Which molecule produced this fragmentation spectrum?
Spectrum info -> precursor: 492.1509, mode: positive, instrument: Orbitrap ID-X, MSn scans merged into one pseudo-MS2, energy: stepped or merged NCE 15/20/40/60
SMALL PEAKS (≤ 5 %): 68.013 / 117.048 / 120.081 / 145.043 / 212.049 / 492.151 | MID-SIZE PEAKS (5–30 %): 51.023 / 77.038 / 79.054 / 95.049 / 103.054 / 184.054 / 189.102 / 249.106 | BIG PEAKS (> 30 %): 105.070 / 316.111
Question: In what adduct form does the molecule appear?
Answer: [M+H]+
Question: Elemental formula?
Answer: C25H25N5O2S2
Question: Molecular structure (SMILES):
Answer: CCC(Sc1nc(=O)cc(N)n1CCc1ccccc1)C(=O)Nc1nc(-c2ccccc2)cs1
